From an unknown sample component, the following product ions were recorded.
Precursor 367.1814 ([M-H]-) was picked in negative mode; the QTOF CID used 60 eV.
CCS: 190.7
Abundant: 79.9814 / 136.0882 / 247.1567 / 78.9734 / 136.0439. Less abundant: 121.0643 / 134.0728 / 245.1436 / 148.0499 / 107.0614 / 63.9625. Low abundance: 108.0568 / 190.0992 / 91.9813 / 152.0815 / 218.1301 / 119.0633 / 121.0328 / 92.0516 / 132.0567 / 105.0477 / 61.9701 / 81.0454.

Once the [M-H]- adduct is accounted for, M = 367.1814 + 1.0073 = 368.1887 Da.
Formula: C17H28N4O3S, +1.3 ppm, RDBE 6 (one of 53 candidates at 10 ppm).
Peak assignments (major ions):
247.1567 C13H19N4O-, loss of C4H8O2S
148.0499 C7H6N3O-, loss of C10H21NO2S
136.0882 C7H10N3-, loss of C10H17NO3S
136.0439 C4H10NO2S-, loss of C13H17N3O
134.0728 C7H8N3-, loss of C10H19NO3S
79.9814 H2NO2S-, loss of C17H25N3O
78.9734 HNO2S-, loss of C17H26N3O
Likely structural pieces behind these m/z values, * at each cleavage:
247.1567 *N1CCC(C(=O)Nc2c3c(nn2C)CCC3)CC1
148.0499 *C(=O)Nc1c2c(nn1*)CCC2
136.0882 *Nc1c2c(nn1C)CCC2
136.0439 *N(*)S(=O)(=O)CCCC
Verdict: 1-(butane-1-sulfonyl)-N-{2-methyl-2H,4H,5H,6H-cyclopenta[c]pyrazol-3-yl}piperidine-4-carboxamide, formula C17H28N4O3S, SMILES CCCCS(=O)(=O)N1CCC(C(=O)Nc2c3c(nn2C)CCC3)CC1.
